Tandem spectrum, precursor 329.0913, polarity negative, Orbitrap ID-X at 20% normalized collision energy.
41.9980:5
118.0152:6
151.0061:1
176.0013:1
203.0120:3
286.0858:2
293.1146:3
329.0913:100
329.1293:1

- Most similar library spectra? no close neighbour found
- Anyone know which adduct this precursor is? [M-H]-
- What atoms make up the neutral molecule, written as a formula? C15H15ClN6O
- What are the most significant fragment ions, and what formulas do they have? 118.0152 C4N5-
- Sum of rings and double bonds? 11
- Structural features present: aniline nitrogen, benzene ring, piperidine, aryl chloride
- Molecular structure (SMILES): Clc1cccc(Nc2nc3nonc3nc2N2CCCCC2)c1
